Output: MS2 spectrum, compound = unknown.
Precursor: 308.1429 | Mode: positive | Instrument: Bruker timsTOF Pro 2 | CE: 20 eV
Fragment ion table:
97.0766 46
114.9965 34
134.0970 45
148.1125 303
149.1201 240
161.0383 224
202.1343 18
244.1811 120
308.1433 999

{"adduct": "[M+H]+", "formula": "C15H21N3O2S", "smiles": "CCn1nccc1S(=O)(=O)N(C)c1ccc(C(C)C)cc1"}
